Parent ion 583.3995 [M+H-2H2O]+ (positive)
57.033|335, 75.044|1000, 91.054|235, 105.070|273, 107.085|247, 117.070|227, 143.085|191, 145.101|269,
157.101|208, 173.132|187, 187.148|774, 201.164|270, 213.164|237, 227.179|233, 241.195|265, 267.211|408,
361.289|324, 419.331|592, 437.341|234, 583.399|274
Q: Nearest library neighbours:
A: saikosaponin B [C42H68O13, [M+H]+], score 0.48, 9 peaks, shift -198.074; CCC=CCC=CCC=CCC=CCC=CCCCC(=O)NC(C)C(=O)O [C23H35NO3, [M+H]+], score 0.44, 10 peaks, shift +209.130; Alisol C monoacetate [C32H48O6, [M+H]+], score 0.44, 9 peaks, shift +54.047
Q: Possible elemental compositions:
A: C36H58O8 (+0.3 ppm), C27H58ClF3N8S (-2.0 ppm), C29H61ClF2N4O3S (+2.0 ppm), C28H50F4N10O (+4.6 ppm); 103 CHNOPSFCl formulas within 5 ppm
Q: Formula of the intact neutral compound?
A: C36H58O8
Q: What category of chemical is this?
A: Lipids and lipid-like molecules / Prenol lipids
Q: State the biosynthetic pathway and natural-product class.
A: Terpenoids / Triterpenoids / Oleanane triterpenoids
Q: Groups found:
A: alcohol, glycoside
Q: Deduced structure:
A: CC1OC(OC2CCC3(C)C(CCC4(C)C3C=CC35OCC6(CCC(C)(C)CC63)C(O)CC45C)C2(C)CO)C(O)C(O)C1O
Q: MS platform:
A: Orbitrap ID-X, MSn scans merged into one pseudo-MS2
Q: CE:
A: stepped or merged NCE 20/30/40/60
